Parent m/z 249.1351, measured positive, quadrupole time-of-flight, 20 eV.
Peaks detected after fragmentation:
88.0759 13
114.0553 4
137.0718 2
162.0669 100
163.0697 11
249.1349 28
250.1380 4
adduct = [M+H]+
neutral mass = 248.1273
candidate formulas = C12H16N4O2 (+2.0 ppm), C7H16F4N4O (+7.3 ppm), C11H20O6 (+7.4 ppm); 8 CHNOPSFCl formulas within 10 ppm
formula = C12H16N4O2
smiles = O=C(Nc1ccc(C2CC2)nn1)N1CCOCC1
